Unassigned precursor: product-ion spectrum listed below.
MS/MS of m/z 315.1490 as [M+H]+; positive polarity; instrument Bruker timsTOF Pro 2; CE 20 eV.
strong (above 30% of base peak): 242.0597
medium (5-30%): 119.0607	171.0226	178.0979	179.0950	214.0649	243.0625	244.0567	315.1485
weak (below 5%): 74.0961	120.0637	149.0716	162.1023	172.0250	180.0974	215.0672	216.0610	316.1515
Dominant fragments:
242.0597 C9H12N3O3S+, 214.0649 C8H12N3O2S+, 178.0979 C9H12N3O+, 171.0226 C6H7N2O2S+, 119.0607 C7H7N2+
What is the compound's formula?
C13H22N4O3S
Index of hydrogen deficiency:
5
Substructure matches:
amide, sulfonamide, pyridine
Propose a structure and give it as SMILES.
c1cc(C)cnc1NC(=O)CN(C)S(=O)(=O)N(CC)CC
